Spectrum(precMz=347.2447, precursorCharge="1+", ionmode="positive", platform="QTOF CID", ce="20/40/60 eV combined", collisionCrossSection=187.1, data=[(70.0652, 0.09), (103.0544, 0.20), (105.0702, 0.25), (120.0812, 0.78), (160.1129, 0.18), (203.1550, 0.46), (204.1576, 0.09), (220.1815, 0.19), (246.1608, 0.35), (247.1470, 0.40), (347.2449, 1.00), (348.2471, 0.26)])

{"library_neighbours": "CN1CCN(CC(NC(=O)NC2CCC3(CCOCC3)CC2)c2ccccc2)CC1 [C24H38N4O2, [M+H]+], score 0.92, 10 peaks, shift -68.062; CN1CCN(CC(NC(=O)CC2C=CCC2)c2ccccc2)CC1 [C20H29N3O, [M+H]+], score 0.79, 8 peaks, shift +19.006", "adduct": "[M+H]+", "formula": "C19H30N4O2", "groups": "tertiary amine; urea; benzene ring; piperazine", "smiles": "CN1CCN(CC(NC(=O)NCC2CCOC2)c2ccccc2)CC1"}
